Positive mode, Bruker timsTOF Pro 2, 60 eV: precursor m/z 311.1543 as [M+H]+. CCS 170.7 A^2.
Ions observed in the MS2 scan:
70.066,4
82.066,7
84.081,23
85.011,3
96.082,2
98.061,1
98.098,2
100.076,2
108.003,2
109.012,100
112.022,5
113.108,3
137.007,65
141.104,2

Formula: C14H22N4O2S
Fragments: 137.007 C7H5OS+, 109.012 C6H5S+, 84.081 C5H10N+
Diagnostic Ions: 84.081 = tetrahydropyridinium (piperidine type)
Groups: amide; secondary amine; urea; piperidine; thiophene
Smiles: CNC1CCCN(C(=O)CC(NC(N)=O)c2cccs2)C1
